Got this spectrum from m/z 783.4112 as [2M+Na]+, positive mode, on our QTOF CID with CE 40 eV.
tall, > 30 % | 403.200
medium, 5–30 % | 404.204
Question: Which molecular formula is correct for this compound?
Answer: C23H28N2O3
